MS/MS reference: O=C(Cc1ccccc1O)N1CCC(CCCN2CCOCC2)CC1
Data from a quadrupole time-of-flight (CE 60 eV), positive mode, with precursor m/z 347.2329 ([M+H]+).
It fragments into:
67.0549 (6) "C5H7+"; 70.0657 (3) "C4H8N+"; 77.0390 (29) "C6H5+"; 79.0547 (26) "C6H7+"; 81.0701 (3) "C6H9+"; 84.0809 (9) "C5H10N+"; 88.0759 (5) "C4H10NO+"; 91.0549 (3) "C7H7+"; 100.0765 (8) "C5H10NO+"; 107.0500 (100) "C7H7O+"; 126.1287 (92) "C8H16N+"; 196.1700 (6) "C12H22NO+"
Collision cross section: 174.3
